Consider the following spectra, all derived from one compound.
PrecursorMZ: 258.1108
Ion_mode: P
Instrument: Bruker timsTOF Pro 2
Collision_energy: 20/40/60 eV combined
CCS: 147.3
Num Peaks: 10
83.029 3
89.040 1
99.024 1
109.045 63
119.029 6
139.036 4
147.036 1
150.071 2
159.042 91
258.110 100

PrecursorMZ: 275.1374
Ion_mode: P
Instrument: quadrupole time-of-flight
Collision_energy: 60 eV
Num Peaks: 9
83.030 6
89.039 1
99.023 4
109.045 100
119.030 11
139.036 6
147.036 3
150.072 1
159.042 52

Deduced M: 274.1301 from 258.1108 as [M+H-NH3]+, 274.1301 from 275.1374 as [M+H]+.
Provide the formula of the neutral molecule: C13H17F3N2O. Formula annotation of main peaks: from the [M+H-NH3]+ precursor, 159.042 C8H6F3+, 119.029 C8H4F+, 109.045 C7H6F+. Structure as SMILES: CN(Cc1ccccc1C(F)(F)F)C(=O)CCCN.
